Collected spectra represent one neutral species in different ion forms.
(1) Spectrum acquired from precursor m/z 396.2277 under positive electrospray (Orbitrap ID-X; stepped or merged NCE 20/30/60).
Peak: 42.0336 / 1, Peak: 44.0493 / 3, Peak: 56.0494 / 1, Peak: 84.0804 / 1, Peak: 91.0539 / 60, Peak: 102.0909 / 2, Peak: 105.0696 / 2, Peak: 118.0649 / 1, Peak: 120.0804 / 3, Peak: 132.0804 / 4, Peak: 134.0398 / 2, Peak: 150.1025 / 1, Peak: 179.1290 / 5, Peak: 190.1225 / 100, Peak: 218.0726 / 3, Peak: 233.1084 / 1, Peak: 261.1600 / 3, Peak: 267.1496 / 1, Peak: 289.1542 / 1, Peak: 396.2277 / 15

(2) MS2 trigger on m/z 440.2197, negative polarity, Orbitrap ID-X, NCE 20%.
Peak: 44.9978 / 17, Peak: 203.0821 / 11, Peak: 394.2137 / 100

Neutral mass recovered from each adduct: 395.2204 from 396.2277 as [M+H]+, 395.2215 from 440.2197 as [M+HCOO]-.
Best-fit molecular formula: C23H29N3O3. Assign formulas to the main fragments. from the [M+HCOO]- precursor, 394.2137 C23H28N3O3-, 203.0821 C11H11N2O2-. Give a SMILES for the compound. c1ccc(CNC(=O)C(C)NC(=O)C(c2ccccc2)N2CCC(O)CC2)cc1.
